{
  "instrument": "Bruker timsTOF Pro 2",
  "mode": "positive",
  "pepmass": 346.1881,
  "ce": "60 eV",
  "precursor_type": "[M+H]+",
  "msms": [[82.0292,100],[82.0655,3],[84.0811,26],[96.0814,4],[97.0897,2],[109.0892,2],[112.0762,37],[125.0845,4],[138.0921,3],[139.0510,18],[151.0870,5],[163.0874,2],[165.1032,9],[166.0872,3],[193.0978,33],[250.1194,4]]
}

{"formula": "C17H23N5O3", "smiles": "Cc1cc(C)n(CC2CCCN2C(=O)Cn2ccc(=O)n(C)c2=O)n1"}
